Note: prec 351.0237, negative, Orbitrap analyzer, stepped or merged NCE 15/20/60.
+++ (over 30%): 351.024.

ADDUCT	[M+Cl]-
NEUTRAL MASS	316.0551
FORMULA	C12H16N2O4S2
